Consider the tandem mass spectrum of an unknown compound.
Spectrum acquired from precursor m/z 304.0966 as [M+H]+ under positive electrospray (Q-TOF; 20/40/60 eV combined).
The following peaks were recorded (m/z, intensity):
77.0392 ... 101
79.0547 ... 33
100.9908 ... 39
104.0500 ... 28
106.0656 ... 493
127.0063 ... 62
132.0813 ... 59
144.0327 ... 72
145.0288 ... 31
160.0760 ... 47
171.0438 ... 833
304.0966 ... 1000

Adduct [M+H]+ -> M = 304.0966 - 1.0073 = 303.0893 Da
Formula: C14H14ClN5O, +2.1 ppm, RDBE 10 (one of 55 candidates at 10 ppm).
Main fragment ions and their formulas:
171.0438 C6H8ClN4+, loss of C8H7NO
160.0760 C10H10NO+, loss of C4H5ClN4
145.0288 C4H6ClN4+, loss of C10H9NO
132.0813 C9H10N+, loss of C5H5ClN4O
106.0656 C7H8N+, loss of C7H7ClN4O
79.0547 C6H7+, loss of C8H8ClN5O
77.0392 C6H5+, loss of C8H10ClN5O; phenyl
Fragment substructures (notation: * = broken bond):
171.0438 *CC(*)Nc1ncnc(N)c1Cl
160.0760 *C1CCN(c2ccccc2)C1=O
145.0288 *Nc1ncnc(N)c1Cl
106.0656 *CN(*)c1ccccc1
Best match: 3-[(6-amino-5-chloropyrimidin-4-yl)amino]-1-phenylpyrrolidin-2-one (C14H14ClN5O), SMILES Nc1ncnc(NC2CCN(c3ccccc3)C2=O)c1Cl
Stereochemical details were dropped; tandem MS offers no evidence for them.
